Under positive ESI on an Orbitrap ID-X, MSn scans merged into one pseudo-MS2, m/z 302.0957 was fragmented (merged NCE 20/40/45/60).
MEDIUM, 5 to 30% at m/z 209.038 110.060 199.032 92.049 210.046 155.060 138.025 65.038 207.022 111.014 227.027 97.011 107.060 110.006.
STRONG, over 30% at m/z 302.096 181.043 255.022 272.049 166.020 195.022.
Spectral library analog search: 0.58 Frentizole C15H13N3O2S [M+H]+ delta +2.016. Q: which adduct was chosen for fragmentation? [M+H]+. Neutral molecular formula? C15H15N3O2S. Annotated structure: COc1ccc(OC)c2sc(NCc3ccccn3)nc12.
